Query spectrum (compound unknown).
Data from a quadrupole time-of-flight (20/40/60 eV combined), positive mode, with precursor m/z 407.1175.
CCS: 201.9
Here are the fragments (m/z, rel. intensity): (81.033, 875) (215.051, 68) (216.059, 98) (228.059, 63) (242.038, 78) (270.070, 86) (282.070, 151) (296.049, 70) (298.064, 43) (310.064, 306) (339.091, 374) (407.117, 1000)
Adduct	[M+H]+
Neutral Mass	406.1100
Precursor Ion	C21H19N4O3S+
Formula	C21H18N4O3S
Rdbe	15
Groups	amide, lactam, benzene ring, furan, imidazole, thiazole
Smiles	O=C(Nc1ccc(-c2cn3ccsc3n2)cc1)C1CC(=O)N(Cc2ccco2)C1
Name	1-[(furan-2-yl)methyl]-N-(4-{imidazo[2,1-b][1,3]thiazol-6-yl}phenyl)-5-oxopyrrolidine-3-carboxamide
